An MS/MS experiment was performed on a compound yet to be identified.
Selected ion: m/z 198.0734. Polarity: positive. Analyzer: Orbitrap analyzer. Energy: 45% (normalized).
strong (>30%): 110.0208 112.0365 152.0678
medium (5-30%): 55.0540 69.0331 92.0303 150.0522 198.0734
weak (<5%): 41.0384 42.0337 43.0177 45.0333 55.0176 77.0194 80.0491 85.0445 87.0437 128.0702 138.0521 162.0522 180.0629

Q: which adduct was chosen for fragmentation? [M+H]+. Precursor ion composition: C7H11F3NO2+. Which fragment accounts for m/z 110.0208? C3H3F3N+. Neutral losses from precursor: CH2O2 (formic acid (or H2O + CO)) to 152.0678; C4H8O2 (C4H8O2) to 110.0208. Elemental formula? C7H10F3NO2. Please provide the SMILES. O=C(O)C1CCN(CC(F)(F)F)C1.
